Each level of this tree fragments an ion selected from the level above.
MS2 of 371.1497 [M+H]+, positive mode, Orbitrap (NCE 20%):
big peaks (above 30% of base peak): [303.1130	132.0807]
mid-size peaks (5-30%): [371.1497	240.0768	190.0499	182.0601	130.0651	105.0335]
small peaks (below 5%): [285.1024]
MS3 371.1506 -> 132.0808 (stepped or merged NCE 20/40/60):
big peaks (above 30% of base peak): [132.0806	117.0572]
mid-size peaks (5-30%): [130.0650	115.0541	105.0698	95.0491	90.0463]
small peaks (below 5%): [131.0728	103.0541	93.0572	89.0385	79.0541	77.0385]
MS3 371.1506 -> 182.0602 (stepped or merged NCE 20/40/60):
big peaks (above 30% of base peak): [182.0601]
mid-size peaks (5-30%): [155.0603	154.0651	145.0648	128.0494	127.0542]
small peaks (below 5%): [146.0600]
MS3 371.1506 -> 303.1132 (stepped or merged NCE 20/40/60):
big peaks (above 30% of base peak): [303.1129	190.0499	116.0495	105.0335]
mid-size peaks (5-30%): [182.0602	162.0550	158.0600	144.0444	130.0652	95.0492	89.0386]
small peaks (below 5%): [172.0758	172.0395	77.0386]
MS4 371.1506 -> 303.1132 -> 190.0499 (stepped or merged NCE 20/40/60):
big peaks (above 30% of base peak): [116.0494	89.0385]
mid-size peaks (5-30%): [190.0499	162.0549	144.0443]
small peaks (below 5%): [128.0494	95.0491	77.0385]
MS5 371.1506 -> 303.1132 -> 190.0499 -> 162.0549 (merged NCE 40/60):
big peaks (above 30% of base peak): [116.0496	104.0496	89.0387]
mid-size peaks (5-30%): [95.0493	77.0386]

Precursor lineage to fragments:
C22H19N4O2+ -(C13H9N3O2)-> C9H10N+
C22H19N4O2+ -(C3H4N2)-> C19H15N2O2+
Q: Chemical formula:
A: C22H18N4O2
Q: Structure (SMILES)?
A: O=C(c1coc(-c2ccccc2)n1)N1CC(n2cccn2)Cc2ccccc21
